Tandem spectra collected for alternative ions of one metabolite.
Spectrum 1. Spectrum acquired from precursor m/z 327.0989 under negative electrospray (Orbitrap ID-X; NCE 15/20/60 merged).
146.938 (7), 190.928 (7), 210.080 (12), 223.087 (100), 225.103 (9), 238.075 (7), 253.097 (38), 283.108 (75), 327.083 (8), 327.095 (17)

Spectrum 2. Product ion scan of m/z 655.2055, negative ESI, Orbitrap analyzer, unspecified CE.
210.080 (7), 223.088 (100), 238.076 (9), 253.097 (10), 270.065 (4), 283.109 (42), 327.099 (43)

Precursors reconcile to 328.1062 from 327.0989 as [M-H]-; 328.1064 from 655.2055 as [2M-H]-.
1. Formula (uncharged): C17H16N2O5
2. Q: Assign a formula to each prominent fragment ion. from the [2M-H]- precursor, 327.099 C17H15N2O5-, 283.109 C16H15N2O3-, 223.088 C14H11N2O-
3. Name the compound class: Naphthyridines
4. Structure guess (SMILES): c1(C)nc(C)c2c(O)nc3cc(OC)c(OC)cc3c2c1C(=O)O
